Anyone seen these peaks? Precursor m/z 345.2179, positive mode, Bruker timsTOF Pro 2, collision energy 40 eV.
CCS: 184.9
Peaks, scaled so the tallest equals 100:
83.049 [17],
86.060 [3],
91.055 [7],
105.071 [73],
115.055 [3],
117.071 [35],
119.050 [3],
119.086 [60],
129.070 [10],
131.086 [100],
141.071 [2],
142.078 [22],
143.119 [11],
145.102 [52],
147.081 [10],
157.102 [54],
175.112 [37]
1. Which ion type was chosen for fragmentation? [M+H]+
2. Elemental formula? C20H28N2O3
3. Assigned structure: Cc1ccccc1C1(C(=O)N2CC3OCCN(C)C3C2)CCOCC1
